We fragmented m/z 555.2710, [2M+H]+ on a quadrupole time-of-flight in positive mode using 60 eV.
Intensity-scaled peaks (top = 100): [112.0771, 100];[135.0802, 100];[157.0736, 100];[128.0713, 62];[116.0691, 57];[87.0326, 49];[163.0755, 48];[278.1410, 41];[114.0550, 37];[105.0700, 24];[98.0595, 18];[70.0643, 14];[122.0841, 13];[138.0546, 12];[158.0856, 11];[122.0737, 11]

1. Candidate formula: C15H19NO4
2. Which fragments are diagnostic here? 70.0643 = pyrrolinium (proline/pyrrolidine immonium)
3. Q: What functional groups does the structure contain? carboxylic acid, amide, benzene ring, pyrrolidine
4. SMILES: Cc1cccc(C)c1OCC(=O)N1CCC(C(=O)O)C1
5. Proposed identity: 1-[2-(2,6-dimethylphenoxy)acetyl]pyrrolidine-3-carboxylic acid
